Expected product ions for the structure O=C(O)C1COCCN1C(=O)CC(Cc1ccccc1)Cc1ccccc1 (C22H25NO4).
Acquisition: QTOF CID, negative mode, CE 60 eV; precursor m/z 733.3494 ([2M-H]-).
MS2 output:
m/e = 253.1236; 130.0512; 235.1130; 366.1702; 91.0554
I = 100; 18; 4; 4; 2
ion = -; C5H8NO3-; C17H15O-; C22H24NO4-; C7H7-
CCS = 267.0
